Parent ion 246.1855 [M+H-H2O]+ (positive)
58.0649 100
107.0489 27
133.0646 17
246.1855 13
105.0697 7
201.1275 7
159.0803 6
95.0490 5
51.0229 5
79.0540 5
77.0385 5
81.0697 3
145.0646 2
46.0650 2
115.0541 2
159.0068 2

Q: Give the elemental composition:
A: C16H25NO2
Q: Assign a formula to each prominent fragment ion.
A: 133.0646 C9H9O+, 107.0489 C7H7O+, 58.0649 C3H8N+
Q: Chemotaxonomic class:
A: Organic oxygen compounds > Organooxygen compounds > Alcohols and polyols
Q: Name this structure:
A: Desvenlafaxine
Q: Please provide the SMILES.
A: CN(C)CC(c1ccc(O)cc1)C1(O)CCCCC1
Q: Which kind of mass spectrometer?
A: Orbitrap ID-X, MSn scans merged into one pseudo-MS2
Q: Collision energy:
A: stepped or merged NCE 20/30/40/60
